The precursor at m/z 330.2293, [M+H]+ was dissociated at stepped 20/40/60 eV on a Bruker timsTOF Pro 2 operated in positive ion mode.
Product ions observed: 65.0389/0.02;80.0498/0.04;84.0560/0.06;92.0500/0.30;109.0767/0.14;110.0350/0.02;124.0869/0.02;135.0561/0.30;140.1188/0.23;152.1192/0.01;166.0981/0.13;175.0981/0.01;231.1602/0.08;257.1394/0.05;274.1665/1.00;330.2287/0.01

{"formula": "C18H27N5O", "groups": "urea; pyridine; pyrazole", "smiles": "CC(C)(C)c1cc(NC(=O)NCc2cccnc2)n(C(C)(C)C)n1"}
